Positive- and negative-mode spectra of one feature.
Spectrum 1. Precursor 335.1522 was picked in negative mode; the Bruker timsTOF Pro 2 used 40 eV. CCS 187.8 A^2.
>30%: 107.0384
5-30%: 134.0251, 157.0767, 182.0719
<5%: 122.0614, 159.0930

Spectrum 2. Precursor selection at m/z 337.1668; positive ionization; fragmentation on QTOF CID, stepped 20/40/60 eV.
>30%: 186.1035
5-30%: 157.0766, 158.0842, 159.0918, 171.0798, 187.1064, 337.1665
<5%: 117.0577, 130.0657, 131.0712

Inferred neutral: 336.1595 from 335.1522 as [M-H]-; 336.1595 from 337.1668 as [M+H]+
- Formula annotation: C19H20N4O2
- Fragment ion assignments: from the [M-H]- precursor, 182.0719 C11H8N3-; 159.0930 C10H11N2-; 157.0767 C10H9N2-; 134.0251 C7H4NO2-; 122.0614 C7H8NO-
- Which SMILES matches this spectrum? COc1ccccc1NC(=O)CNc1cc(-n2cccn2)ccc1C
